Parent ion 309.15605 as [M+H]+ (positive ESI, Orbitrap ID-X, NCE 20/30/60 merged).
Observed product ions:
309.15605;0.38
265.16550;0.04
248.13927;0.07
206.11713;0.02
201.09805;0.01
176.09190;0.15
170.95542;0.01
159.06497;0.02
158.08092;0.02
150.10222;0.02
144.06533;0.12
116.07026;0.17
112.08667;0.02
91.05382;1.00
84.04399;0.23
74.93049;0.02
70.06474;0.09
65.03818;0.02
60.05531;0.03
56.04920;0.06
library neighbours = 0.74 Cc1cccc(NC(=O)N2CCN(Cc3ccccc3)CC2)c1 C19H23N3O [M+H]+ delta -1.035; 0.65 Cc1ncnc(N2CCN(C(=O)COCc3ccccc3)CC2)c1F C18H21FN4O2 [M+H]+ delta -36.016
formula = C14H20N4O4
fragments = 248.13927 C13H18N3O2+, 176.09190 C7H14NO4+, 144.06533 C6H10NO3+, 116.07026 C5H10NO2+, 91.05382 C7H7+, 84.04399 C4H6NO+, 70.06474 C4H8N+, 56.04920 C3H6N+
diagnostic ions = 91.05382 = benzyl/tropylium
class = Benzenoids > Benzene and substituted derivatives > Benzyloxycarbonyls
groups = carboxylic acid, carbamate, guanidine, benzene ring
smiles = NC(N)=NCCCC(NC(=O)OCc1ccccc1)C(=O)O
name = (2S)-5-carbamimidamido-2-(phenylmethoxycarbonylamino)pentanoic acid
